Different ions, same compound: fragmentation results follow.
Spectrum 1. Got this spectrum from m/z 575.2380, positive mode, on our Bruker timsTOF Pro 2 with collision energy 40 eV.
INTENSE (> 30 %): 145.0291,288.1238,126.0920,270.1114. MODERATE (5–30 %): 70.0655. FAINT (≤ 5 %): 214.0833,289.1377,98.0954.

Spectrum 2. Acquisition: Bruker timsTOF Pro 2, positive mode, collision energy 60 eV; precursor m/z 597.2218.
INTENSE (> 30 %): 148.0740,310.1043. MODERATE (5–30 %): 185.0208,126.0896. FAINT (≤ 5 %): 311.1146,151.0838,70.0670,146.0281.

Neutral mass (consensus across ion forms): 287.1154 from 575.2380 as [2M+H]+, 287.1163 from 597.2218 as [2M+Na]+
Provide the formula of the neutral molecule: C16H17NO4. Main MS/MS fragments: from the [2M+H]+ precursor, 288.1238 C16H18NO4+; 270.1114 C16H16NO3+; 145.0291 C9H5O2+; 126.0920 C7H12NO+; 70.0655 C4H8N+. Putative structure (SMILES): CC(CN(C(=O)c1coc2ccccc12)C1CC1)C(=O)O.
